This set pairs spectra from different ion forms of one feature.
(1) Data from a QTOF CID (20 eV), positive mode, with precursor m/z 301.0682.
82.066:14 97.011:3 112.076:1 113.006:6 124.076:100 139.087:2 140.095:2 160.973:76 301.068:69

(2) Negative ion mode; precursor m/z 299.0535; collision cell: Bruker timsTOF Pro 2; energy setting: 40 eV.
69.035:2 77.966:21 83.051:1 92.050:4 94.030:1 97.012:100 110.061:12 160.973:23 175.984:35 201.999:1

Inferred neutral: 300.0609 from 301.0682 as [M+H]+, 300.0608 from 299.0535 as [M-H]-
1. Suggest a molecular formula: C12H16N2O3S2
2. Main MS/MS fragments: from the [M+H]+ precursor, 160.973 C5H5O2S2+, 124.076 C7H10NO+, 97.011 C5H5S+, 82.066 C5H8N+
3. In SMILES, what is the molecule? Cc1ccc(S(=O)(=O)NCCc2c(C)noc2C)s1
